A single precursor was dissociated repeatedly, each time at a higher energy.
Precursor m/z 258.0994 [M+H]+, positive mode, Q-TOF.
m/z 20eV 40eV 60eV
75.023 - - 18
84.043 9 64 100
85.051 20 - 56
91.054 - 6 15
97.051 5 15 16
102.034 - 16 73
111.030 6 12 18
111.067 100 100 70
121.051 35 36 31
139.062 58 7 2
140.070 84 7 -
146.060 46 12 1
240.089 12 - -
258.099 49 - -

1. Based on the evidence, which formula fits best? C12H11N5O2
2. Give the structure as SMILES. c1(OC(C)C(=O)Nc2nnc[nH]2)ccc(C#N)cc1
3. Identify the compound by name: 2-(4-cyanophenoxy)-N-(4H-1,2,4-triazol-3-yl)propanamide
